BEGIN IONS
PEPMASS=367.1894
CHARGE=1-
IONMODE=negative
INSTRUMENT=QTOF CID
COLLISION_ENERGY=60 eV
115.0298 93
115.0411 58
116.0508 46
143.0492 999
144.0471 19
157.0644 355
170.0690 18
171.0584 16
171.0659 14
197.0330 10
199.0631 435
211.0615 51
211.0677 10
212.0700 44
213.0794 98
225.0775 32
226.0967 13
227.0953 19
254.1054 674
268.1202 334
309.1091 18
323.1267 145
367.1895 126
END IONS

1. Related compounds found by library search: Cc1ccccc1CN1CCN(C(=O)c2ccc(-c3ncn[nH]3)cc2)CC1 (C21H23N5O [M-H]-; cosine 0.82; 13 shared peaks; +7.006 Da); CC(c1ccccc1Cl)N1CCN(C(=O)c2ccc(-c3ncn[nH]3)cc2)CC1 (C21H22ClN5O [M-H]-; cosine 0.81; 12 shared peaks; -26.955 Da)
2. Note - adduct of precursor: [M-H]-
3. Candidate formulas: C19H24N6O2 (+1.6 ppm), C14H25ClN10 (+4.0 ppm), C14H24F4N6O (+5.2 ppm), C13H29ClN6O4 (+7.6 ppm); 53 CHNOPSFCl formulas within 10 ppm
4. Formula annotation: C19H24N6O2
5. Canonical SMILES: O=C(c1ccc(-c2ncn[nH]2)cc1)N1CCN2C(=O)N(CC(C)C)CC2C1
